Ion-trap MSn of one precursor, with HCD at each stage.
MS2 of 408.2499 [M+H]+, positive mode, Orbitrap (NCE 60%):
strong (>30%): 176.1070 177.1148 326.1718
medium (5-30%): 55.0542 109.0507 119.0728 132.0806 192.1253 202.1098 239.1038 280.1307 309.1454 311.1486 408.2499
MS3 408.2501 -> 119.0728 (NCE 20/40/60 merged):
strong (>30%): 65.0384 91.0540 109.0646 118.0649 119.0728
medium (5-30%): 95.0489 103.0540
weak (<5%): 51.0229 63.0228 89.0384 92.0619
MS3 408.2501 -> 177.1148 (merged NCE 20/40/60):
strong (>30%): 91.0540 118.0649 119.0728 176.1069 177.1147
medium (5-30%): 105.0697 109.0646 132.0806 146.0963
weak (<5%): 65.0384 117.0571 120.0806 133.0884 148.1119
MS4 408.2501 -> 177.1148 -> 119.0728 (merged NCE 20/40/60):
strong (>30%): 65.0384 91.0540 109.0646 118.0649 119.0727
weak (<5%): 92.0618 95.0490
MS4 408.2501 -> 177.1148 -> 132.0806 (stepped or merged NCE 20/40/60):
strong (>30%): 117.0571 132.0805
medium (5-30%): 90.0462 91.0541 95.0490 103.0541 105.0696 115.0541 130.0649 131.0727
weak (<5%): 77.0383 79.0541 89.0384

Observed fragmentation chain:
C22H30N7O+ -(C14H21N6O)-> C8H9N+
C22H30N7O+ -(C11H15N6)-> C11H15NO+ -(C3H6O)-> C8H9N+
C22H30N7O+ -(C11H15N6)-> C11H15NO+ -(C2H5O)-> C9H10N+
- Which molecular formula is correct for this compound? C22H29N7O
- Resolved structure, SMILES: c1(Nc2nc(NC3CCCCC3)c3[nH]cnc3n2)ccc(N2CCOCC2)cc1C
